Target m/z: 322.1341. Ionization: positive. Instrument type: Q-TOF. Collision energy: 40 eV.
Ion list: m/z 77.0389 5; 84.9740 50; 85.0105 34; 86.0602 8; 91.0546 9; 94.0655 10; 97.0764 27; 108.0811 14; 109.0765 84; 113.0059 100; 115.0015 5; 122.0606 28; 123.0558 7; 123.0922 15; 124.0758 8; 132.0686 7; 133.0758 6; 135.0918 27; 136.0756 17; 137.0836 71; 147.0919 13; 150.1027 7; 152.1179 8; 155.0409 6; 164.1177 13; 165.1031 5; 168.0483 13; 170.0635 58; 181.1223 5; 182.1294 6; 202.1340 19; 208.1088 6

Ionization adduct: [M+H]+
Which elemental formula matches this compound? C14H19N5O2S
What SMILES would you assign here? c1(C)c(C2OCCC2NC(=O)c2snnc2CC)cnn1C
